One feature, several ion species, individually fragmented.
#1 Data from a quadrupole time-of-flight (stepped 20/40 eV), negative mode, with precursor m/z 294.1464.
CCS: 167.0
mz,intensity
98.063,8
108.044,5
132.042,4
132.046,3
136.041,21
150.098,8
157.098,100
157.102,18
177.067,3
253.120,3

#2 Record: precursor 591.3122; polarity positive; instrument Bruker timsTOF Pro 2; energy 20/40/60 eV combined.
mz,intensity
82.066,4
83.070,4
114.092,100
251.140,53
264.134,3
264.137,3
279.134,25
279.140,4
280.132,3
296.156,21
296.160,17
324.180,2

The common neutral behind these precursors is 295.1537 from 294.1464 as [M-H]-, 295.1525 from 591.3122 as [2M+H]+.
1. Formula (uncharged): C14H21N3O4
2. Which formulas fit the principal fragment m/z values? from the [M-H]- precursor, 253.120 C12H17N2O4-, 157.098 C7H13N2O2-, 136.041 C7H6NO2-, 108.044 C6H6NO-, 98.063 C5H8NO-
3. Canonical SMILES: COCC1(C(N)=O)CCCN1C(=O)Cc1c(C)noc1C
